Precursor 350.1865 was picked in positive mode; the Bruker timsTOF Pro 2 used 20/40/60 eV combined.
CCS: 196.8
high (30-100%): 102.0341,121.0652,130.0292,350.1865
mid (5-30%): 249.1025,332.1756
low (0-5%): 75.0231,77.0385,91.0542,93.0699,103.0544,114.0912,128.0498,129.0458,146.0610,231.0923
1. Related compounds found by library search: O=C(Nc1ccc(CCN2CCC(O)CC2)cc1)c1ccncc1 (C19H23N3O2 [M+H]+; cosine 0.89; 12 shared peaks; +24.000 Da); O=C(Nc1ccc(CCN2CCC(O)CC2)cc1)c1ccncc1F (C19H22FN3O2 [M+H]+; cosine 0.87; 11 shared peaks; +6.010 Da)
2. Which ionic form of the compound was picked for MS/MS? [M+H]+
3. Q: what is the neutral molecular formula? C21H23N3O2
4. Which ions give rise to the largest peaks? 332.1756 C21H22N3O+, 249.1025 C16H13N2O+, 130.0292 C8H4NO+, 103.0544 C8H7+, 102.0341 C7H4N+
5. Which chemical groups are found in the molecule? amide; alcohol; tertiary amine; nitrile; benzene ring; piperidine
6. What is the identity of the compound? 4-cyano-N-{4-[2-(4-hydroxypiperidin-1-yl)ethyl]phenyl}benzamide
7. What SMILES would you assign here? N#Cc1ccc(C(=O)Nc2ccc(CCN3CCC(O)CC3)cc2)cc1
